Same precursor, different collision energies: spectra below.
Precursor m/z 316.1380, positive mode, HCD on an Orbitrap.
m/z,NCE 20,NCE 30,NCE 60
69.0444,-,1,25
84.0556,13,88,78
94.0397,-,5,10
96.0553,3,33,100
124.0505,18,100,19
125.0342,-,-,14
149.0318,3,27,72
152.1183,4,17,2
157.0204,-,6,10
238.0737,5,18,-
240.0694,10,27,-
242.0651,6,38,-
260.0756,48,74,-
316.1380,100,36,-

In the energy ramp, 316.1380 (C13H17F3N5O+) starts as the base peak and 96.0553 (C4H6N3+) ends as it.
Adduct	[M+H]+
Fragments	260.0756 C9H9F3N5O+, 242.0651 C9H7F3N5+, 240.0694 C9H8F2N5O+, 157.0204 C6H3F2N2O+, 152.1183 C8H14N3+, 149.0318 C5H4F3N2+, 124.0505 C5H6N3O+, 96.0553 C4H6N3+
Formula	C13H16F3N5O
Smiles	CCCCn1nccc1NC(=O)Cn1ccc(C(F)(F)F)n1
